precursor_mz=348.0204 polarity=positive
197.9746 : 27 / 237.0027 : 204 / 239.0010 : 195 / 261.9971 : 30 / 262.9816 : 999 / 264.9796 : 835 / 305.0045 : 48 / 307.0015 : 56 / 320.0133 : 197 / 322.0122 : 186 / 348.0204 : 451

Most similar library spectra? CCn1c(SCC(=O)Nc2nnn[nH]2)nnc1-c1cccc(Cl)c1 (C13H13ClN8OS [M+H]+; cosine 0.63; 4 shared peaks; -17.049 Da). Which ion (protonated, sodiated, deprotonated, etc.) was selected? [M+H]+. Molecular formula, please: C12H10BrN7O. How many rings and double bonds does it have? 11. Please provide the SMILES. Cc1c(C(=O)Nc2nnn[nH]2)cnn1-c1cccc(Br)c1. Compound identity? 1-(3-bromophenyl)-5-methyl-N-(1H-1,2,3,4-tetrazol-5-yl)-1H-pyrazole-4-carboxamide. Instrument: Bruker timsTOF Pro 2. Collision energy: 20 eV. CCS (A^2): 175.2.
